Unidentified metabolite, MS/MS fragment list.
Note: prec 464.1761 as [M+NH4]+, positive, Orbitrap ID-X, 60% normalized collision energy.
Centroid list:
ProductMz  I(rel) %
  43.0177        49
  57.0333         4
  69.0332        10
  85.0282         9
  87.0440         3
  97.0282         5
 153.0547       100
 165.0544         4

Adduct [M+NH4]+ -> M = 464.1761 - 18.0338 = 446.1423 Da
We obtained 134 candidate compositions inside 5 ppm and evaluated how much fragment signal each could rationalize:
C13H19FN10O7 +0.1 ppm, 100%
C19H26O12 -0.3 ppm, 100%
C22H29Cl2FO4 -0.9 ppm, 100%
C14H23N8O7P -1.0 ppm, 100%
Equal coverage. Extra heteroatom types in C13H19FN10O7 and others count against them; C19H26O12 stands (-0.3 ppm, RDBE 7).
Peak-by-peak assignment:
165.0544 C9H9O3+, loss of C10H21NO9
153.0547 C8H9O3+, loss of C11H21NO9
97.0282 C5H5O2+, loss of C14H25NO10
85.0282 C4H5O2+, loss of C15H25NO10
69.0332 C4H5O+, loss of C15H25NO11
57.0333 C3H5O+, loss of C16H25NO11
43.0177 C2H3O+, loss of C17H27NO11
Chemotaxonomic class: Carbohydrates and carbohydrate conjugates
Note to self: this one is CC(=O)c1ccc(OC2OCC(O)C(O)C2OC2(CO)OC(CO)C(O)C2O)c(O)c1, C19H26O12.
